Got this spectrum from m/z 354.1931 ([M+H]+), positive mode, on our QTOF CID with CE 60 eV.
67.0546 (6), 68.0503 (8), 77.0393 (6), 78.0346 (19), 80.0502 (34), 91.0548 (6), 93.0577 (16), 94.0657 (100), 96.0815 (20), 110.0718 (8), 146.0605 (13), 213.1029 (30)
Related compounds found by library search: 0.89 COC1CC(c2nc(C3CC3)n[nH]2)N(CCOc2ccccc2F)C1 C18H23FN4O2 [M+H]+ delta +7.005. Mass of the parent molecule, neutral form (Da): 353.1852. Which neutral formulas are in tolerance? C13H29Cl2N7 (-0.9 ppm), C19H23N5O2 (+1.8 ppm), C15H28FNO7 (+2.4 ppm), C12H28FN7S2 (+7.5 ppm), C17H22F3N5 (+8.8 ppm); 35 CHNOPSFCl formulas within 10 ppm. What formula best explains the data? C19H23N5O2. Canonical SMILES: COC1CC(c2nnc3n2CCC3)N(CCOc2ccccc2C#N)C1. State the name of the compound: 2-{2-[(2S,4R)-4-methoxy-2-{5H,6H,7H-pyrrolo[2,1-c][1,2,4]triazol-3-yl}pyrrolidin-1-yl]ethoxy}benzonitrile.
